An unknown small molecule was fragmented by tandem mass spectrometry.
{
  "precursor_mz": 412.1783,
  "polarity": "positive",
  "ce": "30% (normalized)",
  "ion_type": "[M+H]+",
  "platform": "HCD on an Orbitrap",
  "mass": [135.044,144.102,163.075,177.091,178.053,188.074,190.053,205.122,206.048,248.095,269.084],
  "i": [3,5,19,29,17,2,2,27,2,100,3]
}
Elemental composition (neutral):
C20H29NO6S
Enter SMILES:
COC(=O)C1CCN(S(=O)(=O)CCCOc2cccc3c2OC(C)(C)C3)CC1
